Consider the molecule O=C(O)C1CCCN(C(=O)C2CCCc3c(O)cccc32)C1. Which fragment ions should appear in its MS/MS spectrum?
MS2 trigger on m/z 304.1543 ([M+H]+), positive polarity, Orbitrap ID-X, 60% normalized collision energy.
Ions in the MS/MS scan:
| 147.080 | 100.0 | = C10H11O+
| 84.080 | 27.2 | = C5H10N+
| 119.085 | 19.4 | = C9H11+
| 91.054 | 16.5 | = C7H7+
| 107.049 | 14.0 | = C7H7O+
| 112.075 | 11.9 | = C6H10NO+
| 132.057 | 7.5 | = C9H8O+
| 130.086 | 4.6 | = C6H12NO2+
| 56.049 | 2.3 | = C3H6N+
